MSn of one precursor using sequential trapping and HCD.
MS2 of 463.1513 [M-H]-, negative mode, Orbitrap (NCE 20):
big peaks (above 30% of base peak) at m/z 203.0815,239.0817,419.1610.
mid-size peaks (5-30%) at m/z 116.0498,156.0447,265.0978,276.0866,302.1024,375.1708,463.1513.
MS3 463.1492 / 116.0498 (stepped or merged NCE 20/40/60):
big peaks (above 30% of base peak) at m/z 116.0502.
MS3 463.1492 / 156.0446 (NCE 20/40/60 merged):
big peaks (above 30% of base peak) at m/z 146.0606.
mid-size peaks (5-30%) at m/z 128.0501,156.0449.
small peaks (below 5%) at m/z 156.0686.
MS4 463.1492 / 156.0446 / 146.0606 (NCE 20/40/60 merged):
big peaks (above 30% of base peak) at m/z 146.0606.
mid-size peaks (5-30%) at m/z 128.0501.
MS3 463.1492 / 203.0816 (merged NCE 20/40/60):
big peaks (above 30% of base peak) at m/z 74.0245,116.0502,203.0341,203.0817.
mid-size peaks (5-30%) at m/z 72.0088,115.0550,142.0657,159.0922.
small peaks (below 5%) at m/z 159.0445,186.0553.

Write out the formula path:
C25H23N2O7-, minus C17H17NO7 gives C8H6N-
C25H23N2O7-, minus C14H12O5 gives C11H11N2O2-
Provide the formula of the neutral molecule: C25H24N2O7
Proposed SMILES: Cc1c(CC(=O)NC(Cc2c[nH]c3ccccc23)C(=O)O)c(=O)oc2cc(OC)cc(OC)c12
Record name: EiM07-20344
